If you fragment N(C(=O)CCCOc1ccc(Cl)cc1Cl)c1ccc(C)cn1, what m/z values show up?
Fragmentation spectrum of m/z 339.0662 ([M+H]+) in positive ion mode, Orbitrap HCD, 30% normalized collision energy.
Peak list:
# LOW (0-5%)
110.060; 135.055 [C7H7N2O+]; 146.084 [C9H10N2+]; 150.079 [C8H10N2O+]; 160.099 [C10H12N2+]; 230.998 [C10H9Cl2O2+]
# MID (5-30%)
69.033 [C4H5O+]; 159.091 [C10H11N2+]; 321.055 [C16H15Cl2N2O+]
# HIGH (30-100%)
109.076 [C6H9N2+]; 177.102 [C10H13N2O+]; 339.066 [C16H17Cl2N2O2+]
